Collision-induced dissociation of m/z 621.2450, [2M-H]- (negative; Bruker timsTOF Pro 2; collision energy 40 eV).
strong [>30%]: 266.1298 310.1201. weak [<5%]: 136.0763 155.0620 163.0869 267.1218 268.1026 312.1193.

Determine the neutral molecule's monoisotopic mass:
311.1270
Formula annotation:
C17H17N3O3
Key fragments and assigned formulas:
310.1201 C17H16N3O3-, 266.1298 C16H16N3O-, 155.0620 C10H7N2-
Enter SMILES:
O=C(O)C1CCCCN1C(=O)c1cnc(-c2ccccc2)nc1
Compound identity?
(2R)-1-(2-phenylpyrimidine-5-carbonyl)piperidine-2-carboxylic acid
